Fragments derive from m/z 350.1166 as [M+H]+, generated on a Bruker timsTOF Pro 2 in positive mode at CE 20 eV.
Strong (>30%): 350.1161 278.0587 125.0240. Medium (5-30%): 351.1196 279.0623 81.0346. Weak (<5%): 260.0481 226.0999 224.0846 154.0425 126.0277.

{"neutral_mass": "349.1081", "formula": "C18H20ClNO4", "groups": "carboxylic acid, tertiary amine, benzene ring, morpholine, furan, aryl chloride", "smiles": "CC1(C)COC(c2cccc(Cl)c2)CN1Cc1ccc(C(=O)O)o1", "name": "5-{[2-(3-chlorophenyl)-5,5-dimethylmorpholin-4-yl]methyl}furan-2-carboxylic acid"}
